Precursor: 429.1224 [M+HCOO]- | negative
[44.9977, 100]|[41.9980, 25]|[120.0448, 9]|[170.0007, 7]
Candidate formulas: C21H21ClN2O3 (+0.3 ppm), C17H25ClF3O2P (+2.4 ppm), C18H22ClFN2O4 (-2.6 ppm), C10H22FN8O3PS (-4.0 ppm); 66 CHNOPSFCl formulas within 5 ppm
From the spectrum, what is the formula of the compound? C21H21ClN2O3
Deduce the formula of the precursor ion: C22H22ClN2O5-
For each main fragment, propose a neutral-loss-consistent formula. 170.0007 C7H5ClNO2-; 120.0448 C7H6NO-; 41.9980 CNO-
Assign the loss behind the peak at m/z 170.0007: C15H17NO3
List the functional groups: amide; methoxy; benzene ring; piperidine; pyrrolidine; aryl chloride
Structure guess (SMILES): c1(C(=O)NC2CC3CC2N(C(=O)c2ccc(Cl)cc2OC)C3)ccccc1
Instrument: Orbitrap ID-X
Collision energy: 60% (normalized)
